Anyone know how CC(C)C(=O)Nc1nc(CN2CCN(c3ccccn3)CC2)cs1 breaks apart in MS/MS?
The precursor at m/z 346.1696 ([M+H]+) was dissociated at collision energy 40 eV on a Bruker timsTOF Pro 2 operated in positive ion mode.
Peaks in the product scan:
71.0495:116[C4H7O+] 78.0339:58[C5H4N+] 95.0608:92[C5H7N2+] 96.0809:28 113.0172:834[C4H5N2S+] 119.0611:42[C7H7N2+] 121.0766:999[C7H9N2+] 124.0763:32 145.0770:21[C9H9N2+] 147.0919:158[C9H11N2+] 149.1071:28[C9H13N2+] 155.0642:124[C7H11N2S+] 156.0481:29 162.1029:89[C9H12N3+] 164.1190:156[C9H14N3+] 183.0593:485[C8H11N2OS+] 233.0854:79[C11H13N4S+] 303.1280:67[C15H19N4OS+]
